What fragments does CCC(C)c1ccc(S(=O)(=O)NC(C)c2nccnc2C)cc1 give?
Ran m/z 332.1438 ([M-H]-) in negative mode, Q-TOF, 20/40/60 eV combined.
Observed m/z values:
- 79.9820(2%) = H2NO2S-
- 148.1129(8%)
- 182.0284(10%) = C8H8NO2S-
- 183.0351(7%) = C8H9NO2S-
- 197.0642(4%) = C10H13O2S-
- 212.0753(100%) = C10H14NO2S-
- 332.1438(48%) = C17H22N3O2S-
Ion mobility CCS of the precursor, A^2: 181.3
